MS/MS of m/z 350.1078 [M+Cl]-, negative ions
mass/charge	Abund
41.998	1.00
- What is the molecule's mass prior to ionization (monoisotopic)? 315.1383
- Anyone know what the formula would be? C17H18FN3O2
- Write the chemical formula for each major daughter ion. 41.998 CNO-
- Does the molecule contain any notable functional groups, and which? amide, aniline nitrogen, benzene ring, aryl fluoride
- Candidate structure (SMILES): CCN(CC(=O)Nc1ccc(F)c(C(N)=O)c1)c1ccccc1
- Library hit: 5-{2-[ethyl(phenyl)amino]acetamido}-2-fluorobenzamide
- Which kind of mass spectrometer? Orbitrap ID-X
- Which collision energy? 60% (normalized)
